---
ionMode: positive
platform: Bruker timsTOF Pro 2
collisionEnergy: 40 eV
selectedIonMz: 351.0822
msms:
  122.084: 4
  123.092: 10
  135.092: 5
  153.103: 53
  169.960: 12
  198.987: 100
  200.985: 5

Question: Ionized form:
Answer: [M+H]+
Question: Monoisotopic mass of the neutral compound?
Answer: 350.0742
Question: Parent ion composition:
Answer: C15H20BrN4O+
Question: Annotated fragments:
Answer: 198.987 C7H8BrN2+, 169.960 C6H5BrN+, 153.103 C8H13N2O+, 135.092 C8H11N2+, 123.092 C7H11N2+
Question: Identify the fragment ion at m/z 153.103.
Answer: C8H13N2O+
Question: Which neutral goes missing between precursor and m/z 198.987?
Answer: C8H12N2O
Question: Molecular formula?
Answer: C15H19BrN4O
Question: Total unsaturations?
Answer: 8
Question: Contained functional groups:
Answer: aniline nitrogen, pyridine, pyrazole, aryl bromide
Question: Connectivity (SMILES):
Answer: Cc1cc(NCC2CCOC2c2ccnn2C)ncc1Br
Question: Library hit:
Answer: 5-bromo-4-methyl-N-{[(2R,3S)-2-(1-methyl-1H-pyrazol-5-yl)oxolan-3-yl]methyl}pyridin-2-amine
